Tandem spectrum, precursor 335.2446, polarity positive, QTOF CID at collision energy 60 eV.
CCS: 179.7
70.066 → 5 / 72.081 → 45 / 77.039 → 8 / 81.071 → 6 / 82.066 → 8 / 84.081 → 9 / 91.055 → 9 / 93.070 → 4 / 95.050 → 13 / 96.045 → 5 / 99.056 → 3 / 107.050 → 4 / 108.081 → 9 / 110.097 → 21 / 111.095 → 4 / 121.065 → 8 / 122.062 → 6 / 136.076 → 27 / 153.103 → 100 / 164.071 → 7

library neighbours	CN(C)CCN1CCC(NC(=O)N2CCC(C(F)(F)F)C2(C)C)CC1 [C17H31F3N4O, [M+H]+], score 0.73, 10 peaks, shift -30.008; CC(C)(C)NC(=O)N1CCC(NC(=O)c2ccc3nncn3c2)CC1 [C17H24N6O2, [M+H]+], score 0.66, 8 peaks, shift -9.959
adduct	[M+H]+
formula	C18H30N4O2
diagnostic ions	84.081 = tetrahydropyridinium (piperidine type)
groups	tertiary amine; urea; piperidine; furan
smiles	CN(C)CCN1CCC(NC(=O)N2CCCc3occc3C2)CC1
